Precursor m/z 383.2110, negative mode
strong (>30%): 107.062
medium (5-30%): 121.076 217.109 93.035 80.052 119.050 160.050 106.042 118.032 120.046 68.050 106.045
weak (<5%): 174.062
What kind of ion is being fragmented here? [M-H]-. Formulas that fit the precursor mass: C14H28N10OS (+3.8 ppm), C21H28N4O3 (+5.6 ppm), C14H25FN10O2 (+9.6 ppm); 58 CHNOPSFCl formulas within 10 ppm. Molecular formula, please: C21H28N4O3. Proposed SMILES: O1C(C)Cc2c(C(=O)N3CCN(Cc4ccccc4OC)CC3)n[nH]c2C1C. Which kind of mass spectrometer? Bruker timsTOF Pro 2. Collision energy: 60 eV. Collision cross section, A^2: 208.1.
